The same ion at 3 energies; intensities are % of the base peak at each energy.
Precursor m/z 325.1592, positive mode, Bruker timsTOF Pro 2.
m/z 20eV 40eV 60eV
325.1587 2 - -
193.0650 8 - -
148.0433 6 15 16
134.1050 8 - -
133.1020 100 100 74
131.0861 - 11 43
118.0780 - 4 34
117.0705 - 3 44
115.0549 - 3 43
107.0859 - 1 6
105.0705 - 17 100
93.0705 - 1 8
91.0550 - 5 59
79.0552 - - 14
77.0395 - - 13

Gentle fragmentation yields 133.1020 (C10H13+) as the main ion, while stronger fragmentation makes 105.0705 (C8H9+) the main ion.
- Selected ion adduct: [M+H]+
- Which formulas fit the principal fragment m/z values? 148.0433 C5H10NO2S+; 133.1020 C10H13+; 131.0861 C10H11+; 118.0780 C9H10+; 117.0705 C9H9+; 115.0549 C9H7+; 105.0705 C8H9+; 91.0550 C7H7+
- Molecular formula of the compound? C16H24N2O3S
- 2D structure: Cc1cc(C)cc(C(C)NC(=O)CN2CCS(=O)(=O)CC2)c1
